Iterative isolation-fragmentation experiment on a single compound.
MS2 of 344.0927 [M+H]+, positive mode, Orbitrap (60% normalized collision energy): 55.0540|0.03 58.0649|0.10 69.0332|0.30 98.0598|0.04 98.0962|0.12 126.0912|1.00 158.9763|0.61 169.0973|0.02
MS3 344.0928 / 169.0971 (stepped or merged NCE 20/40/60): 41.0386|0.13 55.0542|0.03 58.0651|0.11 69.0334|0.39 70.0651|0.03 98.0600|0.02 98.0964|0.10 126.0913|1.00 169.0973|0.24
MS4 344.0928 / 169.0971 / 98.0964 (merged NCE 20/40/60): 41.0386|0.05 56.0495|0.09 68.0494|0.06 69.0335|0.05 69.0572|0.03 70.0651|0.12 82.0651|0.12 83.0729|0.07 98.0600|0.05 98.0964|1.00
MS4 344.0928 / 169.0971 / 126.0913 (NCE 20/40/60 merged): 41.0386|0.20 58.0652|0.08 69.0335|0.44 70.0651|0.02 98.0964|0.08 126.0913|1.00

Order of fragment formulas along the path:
C15H20Cl2N3O2+, minus C7H7Cl2N gives C8H13N2O2+, minus C2HNO2 gives C6H12N+
C15H20Cl2N3O2+, minus C7H7Cl2N gives C8H13N2O2+, minus CHNO gives C7H12NO+
1. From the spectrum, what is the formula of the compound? C15H19Cl2N3O2
2. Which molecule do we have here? 1-[(2,3-dichlorophenyl)methyl]-3-[1-(2-oxopyrrolidin-1-yl)propan-2-yl]urea
3. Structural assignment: C(NC(=O)NC(C)CN1CCCC1=O)c1cccc(Cl)c1Cl
